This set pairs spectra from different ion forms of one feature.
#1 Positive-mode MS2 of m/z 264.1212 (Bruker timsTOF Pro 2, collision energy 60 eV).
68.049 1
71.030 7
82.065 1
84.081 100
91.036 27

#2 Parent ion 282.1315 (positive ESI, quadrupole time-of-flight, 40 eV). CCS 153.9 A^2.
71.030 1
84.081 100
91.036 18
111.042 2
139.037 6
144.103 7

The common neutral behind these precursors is 281.1245 from 264.1212 as [M+H-H2O]+, 281.1242 from 282.1315 as [M+H]+.
{"formula": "C12H18F3NO3", "fragments": "from the [M+H]+ precursor, 144.103 C7H14NO2+; 139.037 C5H6F3O+; 91.036 C4H5F2+; 84.081 C5H10N+", "smiles": "CC(CC(=O)N1CCCCC1CC(=O)O)C(F)(F)F"}
